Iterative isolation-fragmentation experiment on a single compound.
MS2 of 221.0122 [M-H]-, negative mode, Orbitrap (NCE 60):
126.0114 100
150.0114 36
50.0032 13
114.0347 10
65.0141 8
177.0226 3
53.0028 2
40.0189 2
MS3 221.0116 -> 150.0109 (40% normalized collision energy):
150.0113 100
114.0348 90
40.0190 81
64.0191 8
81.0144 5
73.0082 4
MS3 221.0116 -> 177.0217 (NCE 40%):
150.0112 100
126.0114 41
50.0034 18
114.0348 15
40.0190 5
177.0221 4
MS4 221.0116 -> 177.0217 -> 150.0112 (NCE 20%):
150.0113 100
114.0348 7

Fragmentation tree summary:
C10H6ClN2O2- -(CO2)-> C9H6ClN2- -(CHN)-> C8H5ClN-
Which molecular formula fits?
C10H7ClN2O2
What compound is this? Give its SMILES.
O=C(O)c1cnn(-c2ccc(Cl)cc2)c1
